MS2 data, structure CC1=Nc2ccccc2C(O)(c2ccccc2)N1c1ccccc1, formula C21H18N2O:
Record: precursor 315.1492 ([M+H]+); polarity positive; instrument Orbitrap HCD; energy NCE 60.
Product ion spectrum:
m/z (Th),I
53.039,3
77.038,7
95.049,27
105.045,15
118.065,100
144.044,3
152.062,15
153.070,34
181.064,4
194.096,2
204.081,3
222.091,44
